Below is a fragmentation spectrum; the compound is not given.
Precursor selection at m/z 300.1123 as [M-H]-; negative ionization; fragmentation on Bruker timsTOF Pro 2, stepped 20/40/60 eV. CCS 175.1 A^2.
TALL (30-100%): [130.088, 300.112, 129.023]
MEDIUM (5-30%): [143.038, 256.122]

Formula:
C13H20ClN3O3
Which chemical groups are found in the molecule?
carboxylic acid, amide, pyrazole, aryl chloride
What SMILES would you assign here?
Cc1nn(CC(=O)NC(CC(C)C)C(=O)O)c(C)c1Cl
